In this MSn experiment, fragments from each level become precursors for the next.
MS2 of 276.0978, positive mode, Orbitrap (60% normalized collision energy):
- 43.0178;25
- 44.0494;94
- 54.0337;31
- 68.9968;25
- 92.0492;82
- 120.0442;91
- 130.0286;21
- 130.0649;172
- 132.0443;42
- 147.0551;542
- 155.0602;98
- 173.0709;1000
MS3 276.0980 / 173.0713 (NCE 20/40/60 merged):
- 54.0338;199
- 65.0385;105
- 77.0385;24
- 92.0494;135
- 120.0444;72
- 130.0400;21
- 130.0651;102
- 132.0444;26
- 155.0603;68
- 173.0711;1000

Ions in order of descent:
C13H14N3O4+, minus C3H5NO3 gives C10H9N2O+
Question: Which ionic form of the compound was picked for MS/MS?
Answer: [M+H]+
Question: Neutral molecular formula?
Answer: C13H13N3O4
Question: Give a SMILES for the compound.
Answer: CC(NC(=O)CC(=O)O)c1nc(=O)c2ccccc2[nH]1
